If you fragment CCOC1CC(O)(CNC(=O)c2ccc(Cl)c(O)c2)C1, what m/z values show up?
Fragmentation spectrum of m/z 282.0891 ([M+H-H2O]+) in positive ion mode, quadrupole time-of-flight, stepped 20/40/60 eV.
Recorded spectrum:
mz,intensity,formula
82.067,81,
99.000,386,C5H4Cl+
104.038,139,
126.995,328,C6H4ClO+
154.989,999,C7H4ClO2+
174.088,59,
236.046,50,C12H11ClNO2+
